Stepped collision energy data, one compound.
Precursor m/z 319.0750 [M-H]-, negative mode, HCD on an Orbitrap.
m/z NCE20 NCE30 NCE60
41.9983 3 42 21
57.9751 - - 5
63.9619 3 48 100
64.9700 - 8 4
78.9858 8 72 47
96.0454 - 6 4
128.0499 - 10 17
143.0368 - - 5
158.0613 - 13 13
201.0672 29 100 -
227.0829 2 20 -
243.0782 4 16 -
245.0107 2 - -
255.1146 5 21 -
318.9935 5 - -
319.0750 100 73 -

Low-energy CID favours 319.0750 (C15H15N2O4S-), whereas high-energy CID favours 63.9619 (O2S-).
{"fragments": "255.1146 C15H15N2O2-, 227.0829 C13H11N2O2-, 201.0672 C11H9N2O2-, 158.0613 C10H8NO-, 128.0499 C9H6N-, 78.9858 CH3O2S-, 63.9619 O2S-, 41.9983 CNO-", "formula": "C15H16N2O4S", "smiles": "C(=O)(NC1CCS(=O)(=O)C1)c1ccnc2ccc(OC)cc12"}
